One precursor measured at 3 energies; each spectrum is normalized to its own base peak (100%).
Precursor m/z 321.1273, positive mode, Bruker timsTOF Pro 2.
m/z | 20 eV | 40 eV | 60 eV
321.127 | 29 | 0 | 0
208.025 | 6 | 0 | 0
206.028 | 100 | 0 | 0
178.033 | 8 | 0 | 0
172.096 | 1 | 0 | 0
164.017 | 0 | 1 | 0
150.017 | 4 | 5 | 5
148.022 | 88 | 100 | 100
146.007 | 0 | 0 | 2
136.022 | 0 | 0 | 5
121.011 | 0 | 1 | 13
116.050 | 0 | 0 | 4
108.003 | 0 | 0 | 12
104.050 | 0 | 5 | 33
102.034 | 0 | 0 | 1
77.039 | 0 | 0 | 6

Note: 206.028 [C10H8NO2S+] is the top peak at low CE, replaced by 148.022 [C8H6NS+] once the energy is high.
Q: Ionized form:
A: [M+H]+
Q: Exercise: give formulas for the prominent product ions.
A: 206.028 C10H8NO2S+; 148.022 C8H6NS+
Q: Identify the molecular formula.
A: C16H20N2O3S
Q: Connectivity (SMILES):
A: C(OCc1nc2ccccc2s1)C(=O)N1CCOC(CC)C1
